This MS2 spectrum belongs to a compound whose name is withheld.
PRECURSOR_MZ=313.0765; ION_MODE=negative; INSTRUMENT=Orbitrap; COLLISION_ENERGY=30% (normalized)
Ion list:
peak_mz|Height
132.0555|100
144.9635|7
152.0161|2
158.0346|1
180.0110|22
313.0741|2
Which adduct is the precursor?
[M-H]-
Neutral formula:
C15H14N4O2S
Identify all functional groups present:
amide, benzene ring, thiophene, imidazole
Title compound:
N-(1H-1,3-BENZODIAZOL-2-YL)-2-[(THIOPHEN-3-YL)FORMAMIDO]PROPANAMIDE
Compound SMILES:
CC(NC(=O)c1ccsc1)C(=O)Nc1nc2ccccc2[nH]1
